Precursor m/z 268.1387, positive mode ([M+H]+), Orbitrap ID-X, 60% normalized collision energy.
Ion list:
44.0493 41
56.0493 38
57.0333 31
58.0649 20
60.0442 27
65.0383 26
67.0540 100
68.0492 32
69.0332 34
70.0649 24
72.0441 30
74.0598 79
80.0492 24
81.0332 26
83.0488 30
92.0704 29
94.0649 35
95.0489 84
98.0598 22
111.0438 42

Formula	C10H21NO7
Name	voglibose
Smiles	OCC(CO)NC1CC(O)(CO)C(O)C(O)C1O
